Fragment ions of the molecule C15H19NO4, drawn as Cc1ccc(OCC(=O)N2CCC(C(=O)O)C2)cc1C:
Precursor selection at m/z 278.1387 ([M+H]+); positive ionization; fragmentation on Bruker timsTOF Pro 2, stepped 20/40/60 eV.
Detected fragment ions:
91.0547 = 10 = C7H7+
98.0605 = 12 = C5H8NO+
105.0704 = 25 = C8H9+
107.0861 = 8 = C8H11+
112.0763 = 45 = C6H10NO+
114.0556 = 15 = C5H8NO2+
116.0712 = 22 = C5H10NO2+
128.0712 = 61 = C6H10NO2+
135.0812 = 56 = C9H11O+
156.0662 = 9 = C7H10NO3+
157.0743 = 18 = C7H11NO3+
278.1397 = 100 = C15H20NO4+
